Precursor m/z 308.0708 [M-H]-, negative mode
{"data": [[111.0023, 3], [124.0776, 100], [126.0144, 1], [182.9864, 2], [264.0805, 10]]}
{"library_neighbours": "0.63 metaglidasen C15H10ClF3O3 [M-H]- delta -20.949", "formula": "C13H15N3O4S", "precursor_ion": "C13H14N3O4S-", "fragments": "264.0805 C12H14N3O2S-, 124.0776 C7H10NO-", "groups": "carboxylic acid, amide, thiazole", "smiles": "C(=O)(NCc1nc(C(=O)O)cs1)c1cc(C(C)(C)C)on1", "instrument": "Bruker timsTOF Pro 2", "collision_energy": "20 eV", "ccs": "174.1"}
